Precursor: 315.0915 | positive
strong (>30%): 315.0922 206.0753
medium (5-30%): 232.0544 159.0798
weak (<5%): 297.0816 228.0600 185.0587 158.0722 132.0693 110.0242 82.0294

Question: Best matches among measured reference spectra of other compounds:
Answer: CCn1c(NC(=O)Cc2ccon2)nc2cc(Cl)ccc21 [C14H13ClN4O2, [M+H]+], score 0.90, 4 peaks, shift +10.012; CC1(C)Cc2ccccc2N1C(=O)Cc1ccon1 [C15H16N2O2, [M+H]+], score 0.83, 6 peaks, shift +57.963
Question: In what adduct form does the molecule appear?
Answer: [M+H]+
Question: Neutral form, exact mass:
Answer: 314.0837
Question: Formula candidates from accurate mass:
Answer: C15H14N4O2S (+1.5 ppm), C9H20Cl2N6S (-1.6 ppm), C14H16ClF5 (-5.9 ppm), C7H19ClN8S2 (-6.5 ppm); 63 CHNOPSFCl formulas within 10 ppm
Question: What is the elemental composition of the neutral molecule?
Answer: C15H14N4O2S
Question: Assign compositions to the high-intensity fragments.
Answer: 297.0816 C15H13N4OS+; 232.0544 C11H10N3OS+; 206.0753 C10H12N3S+
Question: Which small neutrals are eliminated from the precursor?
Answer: H2O (water) to 297.0816
Question: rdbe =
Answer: 11
Question: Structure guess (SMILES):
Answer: CSc1cnn(-c2ccccc2)c1NC(=O)Cc1ccon1
Question: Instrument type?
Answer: Bruker timsTOF Pro 2
Question: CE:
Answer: 20 eV
Question: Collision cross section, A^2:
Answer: 169.0
